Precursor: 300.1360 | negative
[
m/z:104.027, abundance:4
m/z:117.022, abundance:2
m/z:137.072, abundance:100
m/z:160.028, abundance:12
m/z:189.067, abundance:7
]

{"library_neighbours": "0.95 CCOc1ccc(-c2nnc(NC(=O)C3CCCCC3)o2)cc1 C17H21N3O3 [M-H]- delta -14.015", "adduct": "[M-H]-", "candidate_formulas": "C8H21ClFN7O2 (+1.2 ppm), C16H19N3O3 (+2.1 ppm), C14H24NO4P (-3.4 ppm), C10H20N7O2P (+5.5 ppm), C11H25FNO5P (-7.2 ppm); 31 CHNOPSFCl formulas within 10 ppm", "formula": "C16H19N3O3", "fragments": "189.067 C10H9N2O2-; 160.028 C8H4N2O2-; 104.027 C5H2N3-", "name": "N-[5-(4-ethoxyphenyl)-1,3,4-oxadiazol-2-yl]cyclopentanecarboxamide", "smiles": "O(CC)c1ccc(-c2nnc(NC(=O)C3CCCC3)o2)cc1", "instrument": "Bruker timsTOF Pro 2", "collision_energy": "40 eV", "ccs": "184.9"}
